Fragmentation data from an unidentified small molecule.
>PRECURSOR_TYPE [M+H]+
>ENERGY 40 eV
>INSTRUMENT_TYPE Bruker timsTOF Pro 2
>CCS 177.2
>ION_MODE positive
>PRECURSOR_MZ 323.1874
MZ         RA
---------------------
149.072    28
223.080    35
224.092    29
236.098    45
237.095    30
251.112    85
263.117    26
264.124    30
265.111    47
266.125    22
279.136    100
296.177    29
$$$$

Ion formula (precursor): C19H23N4O+. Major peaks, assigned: 279.136 C17H17N3O+, 265.111 C15H13N4O+, 149.072 C8H9N2O+. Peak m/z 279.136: C17H17N3O+. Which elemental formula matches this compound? C19H22N4O. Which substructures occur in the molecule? amide; aniline nitrogen; benzene ring; pyrimidine. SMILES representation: CC(C)c1ncncc1C(=O)N1CCN(C2CC2)c2ccccc21.
